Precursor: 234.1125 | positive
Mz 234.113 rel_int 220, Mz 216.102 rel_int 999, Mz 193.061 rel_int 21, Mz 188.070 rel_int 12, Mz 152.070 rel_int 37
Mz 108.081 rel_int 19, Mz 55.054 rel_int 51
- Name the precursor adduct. [M+H]+
- Which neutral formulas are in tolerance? C13H15NO3 (+0.1 ppm), C11H17F2NS (+1.1 ppm), C6H15N7OS (-2.8 ppm), C10H16FNO4 (-4.8 ppm); 6 CHNOPSFCl formulas within 5 ppm
- Molecular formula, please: C13H15NO3
- Fragmentation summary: 216.102 C13H14NO2+, 152.070 C8H10NO2+, 55.054 C4H7+
- SMILES: Cc1ccc(C(=O)O)cc1NC(=O)C1CCC1
- Instrument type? Orbitrap ID-X
- Collision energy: 20% (normalized)
